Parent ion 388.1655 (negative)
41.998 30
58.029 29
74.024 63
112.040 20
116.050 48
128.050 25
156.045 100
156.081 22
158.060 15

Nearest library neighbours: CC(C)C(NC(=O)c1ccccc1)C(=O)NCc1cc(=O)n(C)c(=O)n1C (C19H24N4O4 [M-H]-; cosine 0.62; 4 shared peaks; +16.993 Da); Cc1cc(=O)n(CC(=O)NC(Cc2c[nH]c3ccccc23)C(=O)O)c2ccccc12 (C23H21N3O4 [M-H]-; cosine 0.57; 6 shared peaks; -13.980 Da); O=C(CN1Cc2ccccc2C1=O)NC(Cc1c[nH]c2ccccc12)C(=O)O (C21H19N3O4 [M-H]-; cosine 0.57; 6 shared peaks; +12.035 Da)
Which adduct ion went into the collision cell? [M-H]-
What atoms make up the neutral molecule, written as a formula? C23H23N3O3
Formula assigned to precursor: C23H22N3O3-
Annotated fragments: 156.045 C10H6NO-, 116.050 C8H6N-, 74.024 C2H4NO2-, 58.029 C2H4NO-, 41.998 CNO-
Write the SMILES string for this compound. O=C1COCC(CC2CN(C(=O)Cn3ccc4ccccc43)c3ccccc32)N1
Which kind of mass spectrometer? Orbitrap ID-X
CE: 60% (normalized)
